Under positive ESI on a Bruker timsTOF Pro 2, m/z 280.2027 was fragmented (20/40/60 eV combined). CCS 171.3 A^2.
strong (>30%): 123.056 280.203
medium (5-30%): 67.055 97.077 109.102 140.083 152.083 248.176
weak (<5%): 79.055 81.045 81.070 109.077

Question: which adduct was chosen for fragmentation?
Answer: [M+H]+
Question: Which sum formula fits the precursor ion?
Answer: C15H26N3O2+
Question: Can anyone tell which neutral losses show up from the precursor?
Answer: CH4O (methanol) to 248.176
Question: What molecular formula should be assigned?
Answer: C15H25N3O2
Question: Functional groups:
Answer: amide, methoxy, pyrazole
Question: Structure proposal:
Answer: COCCC1(CNC(=O)c2cc(C)nn2C)CCCC1
